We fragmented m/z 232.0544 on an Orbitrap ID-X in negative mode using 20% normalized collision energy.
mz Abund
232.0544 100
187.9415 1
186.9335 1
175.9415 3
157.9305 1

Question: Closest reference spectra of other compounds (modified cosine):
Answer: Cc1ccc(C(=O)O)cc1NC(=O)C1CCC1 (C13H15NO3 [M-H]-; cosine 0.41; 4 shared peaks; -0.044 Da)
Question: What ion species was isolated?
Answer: [M-H]-
Question: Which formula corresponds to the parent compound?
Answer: C11H11N3OS
